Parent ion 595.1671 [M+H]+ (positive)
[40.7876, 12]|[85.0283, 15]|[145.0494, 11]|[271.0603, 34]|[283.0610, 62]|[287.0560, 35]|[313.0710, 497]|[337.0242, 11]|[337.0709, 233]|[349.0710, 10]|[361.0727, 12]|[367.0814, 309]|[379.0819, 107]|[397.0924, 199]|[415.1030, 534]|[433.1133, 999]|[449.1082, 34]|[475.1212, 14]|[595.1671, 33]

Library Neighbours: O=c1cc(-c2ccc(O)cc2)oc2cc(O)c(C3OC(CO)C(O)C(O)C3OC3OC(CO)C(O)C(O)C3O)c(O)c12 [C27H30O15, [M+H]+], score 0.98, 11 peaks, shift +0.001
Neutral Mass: 594.1585
Formula: C27H30O15
Fragments: 433.1133 C21H21O10+; 415.1030 C21H19O9+; 367.0814 C20H15O7+; 337.0709 C19H13O6+; 313.0710 C17H13O6+
Neutral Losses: C6H10O5 (an anhydrohexose) to 433.1133, C6H12O6 (a hexose) to 415.1030
Np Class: Shikimates and Phenylpropanoids > Flavonoids
Groups: phenol, alcohol, glycoside, benzene ring
Smiles: c1c(O)c(C2OC(CO)C(O)C(O)C2OC2OC(CO)C(O)C(O)C2O)c2oc(-c3ccc(O)cc3)cc(=O)c2c1O
Reported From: Cannabis sativa, Trollius ledebouri, Adonis aleppica
Instrument: Orbitrap ID-X
Collision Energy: NCE 20%
